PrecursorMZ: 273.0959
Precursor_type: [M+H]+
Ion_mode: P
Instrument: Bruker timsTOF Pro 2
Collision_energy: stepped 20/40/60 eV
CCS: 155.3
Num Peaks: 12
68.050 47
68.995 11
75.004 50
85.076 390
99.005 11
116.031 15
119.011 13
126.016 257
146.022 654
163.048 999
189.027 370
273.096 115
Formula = C11H11F3N4O
Smiles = C(CC#N)CNC(=O)Nc1cc(C(F)(F)F)ccn1
